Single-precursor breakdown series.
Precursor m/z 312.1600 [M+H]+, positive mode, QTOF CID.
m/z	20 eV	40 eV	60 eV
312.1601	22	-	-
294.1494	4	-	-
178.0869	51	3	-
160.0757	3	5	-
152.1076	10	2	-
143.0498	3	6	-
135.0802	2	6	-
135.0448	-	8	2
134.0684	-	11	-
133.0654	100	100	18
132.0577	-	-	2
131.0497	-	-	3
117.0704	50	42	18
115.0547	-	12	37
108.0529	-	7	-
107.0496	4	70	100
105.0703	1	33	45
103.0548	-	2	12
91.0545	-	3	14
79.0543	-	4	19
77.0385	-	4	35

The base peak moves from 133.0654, C9H9O+, at the lowest energy to 107.0496, C7H7O+, at the highest.
{"fragments": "178.0869 C10H12NO2+, 152.1076 C9H14NO+, 133.0654 C9H9O+, 117.0704 C9H9+, 115.0547 C9H7+, 107.0496 C7H7O+, 105.0703 C8H9+, 103.0548 C8H7+", "formula": "C19H21NO3", "smiles": "O=C(NCCCc1ccc(O)cc1)C1(O)Cc2ccccc2C1", "name": "2-hydroxy-N-[3-(4-hydroxyphenyl)propyl]-2,3-dihydro-1H-indene-2-carboxamide"}
